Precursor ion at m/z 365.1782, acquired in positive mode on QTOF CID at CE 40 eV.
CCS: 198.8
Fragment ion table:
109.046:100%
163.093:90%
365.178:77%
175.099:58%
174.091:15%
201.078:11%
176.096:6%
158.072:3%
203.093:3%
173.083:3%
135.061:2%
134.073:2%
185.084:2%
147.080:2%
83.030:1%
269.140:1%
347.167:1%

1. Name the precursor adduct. [M+H]+
2. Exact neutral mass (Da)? 364.1699
3. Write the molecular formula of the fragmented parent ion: C21H22FN4O+
4. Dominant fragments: 201.078 C10H9N4O+; 174.091 C11H12NO+; 163.093 C11H12F+; 109.046 C7H6F+
5. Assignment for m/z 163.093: C11H12F+
6. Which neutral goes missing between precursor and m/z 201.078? C11H13F
7. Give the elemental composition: C21H21FN4O
8. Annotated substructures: amide, benzene ring, aryl fluoride
9. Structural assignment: C1(C(=O)Nc2cccc(-c3n[nH]c(C)n3)c2)(c2cccc(F)c2)CCCC1
